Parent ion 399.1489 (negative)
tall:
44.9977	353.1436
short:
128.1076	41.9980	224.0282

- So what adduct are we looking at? [M+HCOO]-
- Which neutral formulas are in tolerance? C18H24ClFN2O2 (-1.0 ppm), C13H25Cl2FN6 (+1.5 ppm), C11H18N10O4 (-1.6 ppm), C20H23N2O2P (+2.8 ppm), C10H21F2N8O2P (+3.9 ppm); 33 CHNOPSFCl formulas within 5 ppm
- Formula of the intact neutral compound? C18H24ClFN2O2
- Product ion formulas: 353.1436 C18H23ClFN2O2-
- Are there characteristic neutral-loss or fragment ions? 41.9980 = cyanate
- Resolved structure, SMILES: CN(CC1(O)CCCC1)C(=O)NC1CC(c2ccc(F)c(Cl)c2)C1
- Instrument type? Orbitrap ID-X
- Collision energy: NCE 20%
